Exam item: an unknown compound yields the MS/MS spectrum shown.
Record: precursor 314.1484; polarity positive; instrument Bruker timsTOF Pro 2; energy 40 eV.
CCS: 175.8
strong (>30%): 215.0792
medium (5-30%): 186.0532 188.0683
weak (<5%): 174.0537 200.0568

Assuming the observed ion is [M+H]+, M is 314.1484 - 1.0073 = 313.1411 Da.
Mass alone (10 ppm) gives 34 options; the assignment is C15H18F3N3O, error +3.0 ppm, RDBE 7.
Explained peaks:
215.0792 C10H10F3N2+, loss of C5H9NO
188.0683 C9H9F3N+, loss of C6H10N2O
186.0532 C9H7F3N+, loss of C6H12N2O
Substructure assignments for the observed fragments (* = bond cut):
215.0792 *CN1CCc2ncc(C(F)(F)F)cc2C1
188.0683 *CCc1ncc(C(F)(F)F)cc1C*
186.0532 *CCc1ncc(C(F)(F)F)cc1C*
This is N-(cyclopropylmethyl)-2-[3-(trifluoromethyl)-5,6,7,8-tetrahydro-1,6-naphthyridin-6-yl]acetamide (C15H18F3N3O): O=C(CN1CCc2ncc(C(F)(F)F)cc2C1)NCC1CC1
